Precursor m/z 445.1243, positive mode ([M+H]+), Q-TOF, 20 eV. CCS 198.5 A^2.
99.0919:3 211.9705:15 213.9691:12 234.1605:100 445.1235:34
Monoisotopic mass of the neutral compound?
444.1161
Molecular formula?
C21H25BrN4O2
Assigned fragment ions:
234.1605 C13H20N3O+; 211.9705 C8H7BrNO+
Resolved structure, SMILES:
Cc1ccc(Br)c(CC(=O)N2CCN(CC(=O)NCc3ccccc3)CC2)n1
